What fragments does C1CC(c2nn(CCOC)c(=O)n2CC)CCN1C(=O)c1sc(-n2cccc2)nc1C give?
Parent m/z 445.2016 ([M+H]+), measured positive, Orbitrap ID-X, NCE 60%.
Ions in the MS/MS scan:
Mass int assignment
163.0325 100.0 C8H7N2S+
191.0275 77.0 C9H7N2OS+
122.0058 50.5
119.0603 18.4
70.9949 16.5
178.0979 3.9 C9H12N3O+
223.1191 2.2 C10H15N4O2+
152.1185 2.1 C8H14N3+
249.1354 2.0 C12H17N4O2+
